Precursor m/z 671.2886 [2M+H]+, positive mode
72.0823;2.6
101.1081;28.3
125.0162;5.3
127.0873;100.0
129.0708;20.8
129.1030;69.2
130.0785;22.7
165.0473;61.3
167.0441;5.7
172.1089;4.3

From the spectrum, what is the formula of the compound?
C17H22ClN3O2
Which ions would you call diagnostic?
125.0162 = chlorobenzyl
Double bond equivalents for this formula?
8
Functional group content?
lactam, urea, benzene ring, piperazine, aryl chloride
Putative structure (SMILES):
CCN1CCN(C(=O)NC2CC(c3ccc(Cl)cc3)C2)CC1=O
MS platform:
Bruker timsTOF Pro 2
Collision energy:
60 eV
Collision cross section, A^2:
255.9
